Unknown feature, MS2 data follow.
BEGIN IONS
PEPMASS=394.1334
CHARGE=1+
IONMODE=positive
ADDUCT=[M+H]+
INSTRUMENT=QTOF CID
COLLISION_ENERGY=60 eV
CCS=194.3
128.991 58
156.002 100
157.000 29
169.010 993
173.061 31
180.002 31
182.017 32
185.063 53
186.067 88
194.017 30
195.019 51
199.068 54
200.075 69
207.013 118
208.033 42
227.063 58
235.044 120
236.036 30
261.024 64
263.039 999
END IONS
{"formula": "C19H21ClFN3O3", "smiles": "COC1CN(C(=O)c2nn(-c3cccc(Cl)c3F)c3c2CCC3)CC1OC"}
